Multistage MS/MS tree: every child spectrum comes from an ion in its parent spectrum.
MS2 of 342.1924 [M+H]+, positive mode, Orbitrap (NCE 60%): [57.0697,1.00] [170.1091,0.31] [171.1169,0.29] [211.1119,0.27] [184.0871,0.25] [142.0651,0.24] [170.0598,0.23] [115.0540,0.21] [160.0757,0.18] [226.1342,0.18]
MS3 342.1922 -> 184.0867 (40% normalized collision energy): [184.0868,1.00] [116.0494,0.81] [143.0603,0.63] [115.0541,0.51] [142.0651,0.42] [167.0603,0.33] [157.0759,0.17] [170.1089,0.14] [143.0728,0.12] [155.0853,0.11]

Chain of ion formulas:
C18H24N5O2+ -(C7H14N2O2)-> C11H10N3+
1. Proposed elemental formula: C18H23N5O2
2. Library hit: ethyl 7-(4-tert-butylphenyl)-5-methyl-4,7-dihydrotetraazolo[1,5-a]pyrimidine-6-carboxylate
3. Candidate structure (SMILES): CCOC(=O)C1=C(C)Nc2nnnn2C1c1ccc(C(C)(C)C)cc1
